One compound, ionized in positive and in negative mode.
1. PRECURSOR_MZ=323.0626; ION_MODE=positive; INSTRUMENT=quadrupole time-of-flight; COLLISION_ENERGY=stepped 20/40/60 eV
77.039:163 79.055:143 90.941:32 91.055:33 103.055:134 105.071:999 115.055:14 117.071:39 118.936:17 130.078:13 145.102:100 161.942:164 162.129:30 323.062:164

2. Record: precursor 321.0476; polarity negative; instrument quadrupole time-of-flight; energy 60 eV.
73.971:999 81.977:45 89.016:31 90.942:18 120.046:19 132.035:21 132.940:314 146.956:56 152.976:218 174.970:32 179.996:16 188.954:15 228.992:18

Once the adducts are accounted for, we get 322.0553 from 323.0626 as [M+H]+, 322.0549 from 321.0476 as [M-H]-.
Q: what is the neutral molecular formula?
C15H15ClN2O2S
Peak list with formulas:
from the [M-H]- precursor, 146.956 C4H2ClNOS-, 132.940 C3ClNOS-, 81.977 C3NS-
Assigned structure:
C=CCN(CCc1ccccc1)C(=O)c1snc(O)c1Cl
